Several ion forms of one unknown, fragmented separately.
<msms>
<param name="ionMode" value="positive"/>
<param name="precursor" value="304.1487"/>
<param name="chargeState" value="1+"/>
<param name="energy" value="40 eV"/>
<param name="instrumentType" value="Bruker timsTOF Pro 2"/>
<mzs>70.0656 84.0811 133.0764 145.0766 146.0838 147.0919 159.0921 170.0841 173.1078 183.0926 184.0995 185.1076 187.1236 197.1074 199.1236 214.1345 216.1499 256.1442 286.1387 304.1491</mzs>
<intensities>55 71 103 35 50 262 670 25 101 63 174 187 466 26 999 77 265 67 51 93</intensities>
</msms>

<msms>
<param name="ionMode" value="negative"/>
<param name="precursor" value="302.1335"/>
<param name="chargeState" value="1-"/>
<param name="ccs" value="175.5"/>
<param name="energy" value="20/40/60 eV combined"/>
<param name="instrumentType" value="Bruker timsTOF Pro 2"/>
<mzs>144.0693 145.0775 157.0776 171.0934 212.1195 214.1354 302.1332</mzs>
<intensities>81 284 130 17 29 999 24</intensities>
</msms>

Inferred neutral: 303.1414 from 304.1487 as [M+H]+; 303.1408 from 302.1335 as [M-H]-
Formula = C16H21N3OS
Fragments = from the [M+H]+ precursor, 216.1499 C13H18N3+; 199.1236 C13H15N2+; 187.1236 C12H15N2+; 159.0921 C10H11N2+; 147.0919 C9H11N2+
Smiles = CSCC(=O)N1CCCC(c2nc3cc(C)ccc3[nH]2)C1
